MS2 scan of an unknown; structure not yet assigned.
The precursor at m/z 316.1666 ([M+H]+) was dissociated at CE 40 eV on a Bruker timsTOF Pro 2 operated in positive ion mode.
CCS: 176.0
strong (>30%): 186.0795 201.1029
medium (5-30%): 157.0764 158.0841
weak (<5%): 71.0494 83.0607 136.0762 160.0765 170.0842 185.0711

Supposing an [M+H]+ ion, M works out to 316.1666 - 1.0073 = 315.1593 Da.
Candidates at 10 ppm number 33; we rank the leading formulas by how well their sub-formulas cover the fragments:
C17H21N3O3 +3.3 ppm, 99%
C10H18FN9O2 +8.2 ppm, 97%
C11H22N7O2P +6.5 ppm, 95%
C12H19F2N7O -8.2 ppm, 56%
Parsimony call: C17H21N3O3 (+3.3 ppm, RDBE 9) beats C10H18FN9O2, which covers the fragments equally but needs more heteroatom kinds.
Interpreting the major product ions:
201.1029 C12H13N2O+, loss of C5H9NO2
186.0795 C11H10N2O+, loss of C6H12NO2
158.0841 C10H10N2+, loss of C7H12NO3
157.0764 C10H9N2+, loss of C7H13NO3
136.0762 C8H10NO+, loss of C9H12N2O2
Suggested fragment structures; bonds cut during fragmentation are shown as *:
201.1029 *C(c1cccc(OC)c1)c1nccn1C
136.0762 *NC(*)c1cccc(OC)c1
These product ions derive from O=C(NC(c1cccc(OC)c1)c1nccn1C)C1CCCO1, molecular formula C17H21N3O3.
